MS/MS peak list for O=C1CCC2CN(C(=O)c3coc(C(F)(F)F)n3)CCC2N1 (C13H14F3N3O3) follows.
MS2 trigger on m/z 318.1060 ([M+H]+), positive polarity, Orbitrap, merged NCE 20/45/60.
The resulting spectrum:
81.0696(5)  91.0540(10)  93.0697(22)  94.0649(6)  95.0489(6)  96.0806(18)  112.0755(5)  120.0806(5)  121.0646(5)  136.0002(5)  137.1069(5)  163.9956(5)  182.0060(100)  259.0686(36)  301.0794(9)  318.1059(90)
